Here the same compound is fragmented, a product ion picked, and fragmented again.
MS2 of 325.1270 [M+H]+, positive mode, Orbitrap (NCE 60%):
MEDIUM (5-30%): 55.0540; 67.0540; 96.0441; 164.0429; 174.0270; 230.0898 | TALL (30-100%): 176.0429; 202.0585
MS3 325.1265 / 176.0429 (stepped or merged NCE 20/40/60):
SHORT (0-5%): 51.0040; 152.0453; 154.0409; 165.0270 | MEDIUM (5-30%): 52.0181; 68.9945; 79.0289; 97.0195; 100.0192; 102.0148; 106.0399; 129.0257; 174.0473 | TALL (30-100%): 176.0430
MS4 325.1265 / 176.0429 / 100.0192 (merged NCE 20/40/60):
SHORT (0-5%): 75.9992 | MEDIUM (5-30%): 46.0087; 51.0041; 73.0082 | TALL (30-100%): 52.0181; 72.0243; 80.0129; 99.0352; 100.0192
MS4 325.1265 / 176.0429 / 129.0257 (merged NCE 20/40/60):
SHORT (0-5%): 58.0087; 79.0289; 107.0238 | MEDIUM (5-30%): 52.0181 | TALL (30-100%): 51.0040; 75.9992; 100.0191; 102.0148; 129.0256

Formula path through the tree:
C15H16F3N4O+, minus C9H11NO gives C6H5F3N3+, minus CH2FN gives C5H3F2N2+
Formula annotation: C15H15F3N4O
Deduced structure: c1cc(C(F)(F)F)nc(N2CCC(COc3ccccn3)C2)n1
